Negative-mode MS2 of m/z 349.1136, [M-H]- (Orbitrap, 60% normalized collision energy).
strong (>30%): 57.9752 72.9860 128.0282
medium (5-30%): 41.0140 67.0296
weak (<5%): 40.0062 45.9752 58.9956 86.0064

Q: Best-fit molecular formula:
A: C16H19FN4O2S
Q: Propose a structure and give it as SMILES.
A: CCc1nnc(NC(=O)NC2(c3ccc(F)cc3)CCOCC2)s1
